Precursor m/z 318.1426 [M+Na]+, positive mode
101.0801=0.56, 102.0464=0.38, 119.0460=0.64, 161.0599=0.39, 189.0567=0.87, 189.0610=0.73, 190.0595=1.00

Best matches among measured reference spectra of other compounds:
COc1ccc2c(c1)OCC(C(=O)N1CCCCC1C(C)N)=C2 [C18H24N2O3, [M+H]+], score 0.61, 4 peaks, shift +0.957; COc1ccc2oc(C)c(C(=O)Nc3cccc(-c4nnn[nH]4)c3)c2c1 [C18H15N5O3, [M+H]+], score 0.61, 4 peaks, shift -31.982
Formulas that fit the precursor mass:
C14H21N3O4 (+0.6 ppm), C11H22FN3O5 (-3.3 ppm), C14H24ClF2NO (+6.5 ppm); 19 CHNOPSFCl formulas within 10 ppm
Top-ranked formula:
C14H21N3O4
Give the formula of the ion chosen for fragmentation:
C14H21N3NaO4+
Assign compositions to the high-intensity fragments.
190.0595 C7H9N3NaO2+; 119.0460 C6H8NaO+
SMILES:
Cc1noc(C2C(C)OCCN2C(=O)COCC2CC2)n1
Instrument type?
Bruker timsTOF Pro 2
Which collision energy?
40 eV
Collision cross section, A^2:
181.0
